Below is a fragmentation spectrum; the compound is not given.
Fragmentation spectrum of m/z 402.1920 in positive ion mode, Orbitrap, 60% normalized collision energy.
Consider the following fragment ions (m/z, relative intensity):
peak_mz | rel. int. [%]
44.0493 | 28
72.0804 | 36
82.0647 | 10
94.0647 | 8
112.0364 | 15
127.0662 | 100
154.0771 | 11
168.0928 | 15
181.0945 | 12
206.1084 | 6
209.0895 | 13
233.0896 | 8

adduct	[M+H]+
formula	C18H23F4N5O
smiles	CCc1ncnc(N2CC3CN(C4CCN(CC(F)(F)F)C4=O)CC3C2)c1F
